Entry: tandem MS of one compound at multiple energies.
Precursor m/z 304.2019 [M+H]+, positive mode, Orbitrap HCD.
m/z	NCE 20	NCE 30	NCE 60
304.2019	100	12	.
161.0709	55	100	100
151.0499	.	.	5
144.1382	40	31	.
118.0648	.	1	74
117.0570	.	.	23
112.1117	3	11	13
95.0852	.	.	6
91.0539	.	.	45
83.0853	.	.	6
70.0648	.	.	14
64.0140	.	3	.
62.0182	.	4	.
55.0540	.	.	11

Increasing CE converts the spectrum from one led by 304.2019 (C17H26N3O2+) to one led by 161.0709 (C9H9N2O+).
Formula: C17H25N3O2
Smiles: COC1CCN(C(=O)Nc2cccc(C3CC3)n2)CC1(C)C
